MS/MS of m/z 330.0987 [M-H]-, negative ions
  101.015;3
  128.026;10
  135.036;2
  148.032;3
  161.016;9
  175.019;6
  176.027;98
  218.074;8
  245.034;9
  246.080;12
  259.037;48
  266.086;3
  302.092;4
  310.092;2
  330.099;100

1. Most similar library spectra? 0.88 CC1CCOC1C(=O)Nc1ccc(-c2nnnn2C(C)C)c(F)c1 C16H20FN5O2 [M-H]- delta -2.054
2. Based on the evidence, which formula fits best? C13H13F4N5O
3. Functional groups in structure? amide, benzene ring, trifluoromethyl, aryl fluoride
4. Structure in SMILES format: CC(C)n1nnnc1-c1ccc(NC(=O)CC(F)(F)F)cc1F
5. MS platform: Bruker timsTOF Pro 2
6. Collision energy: stepped 20/40/60 eV
7. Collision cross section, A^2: 172.7
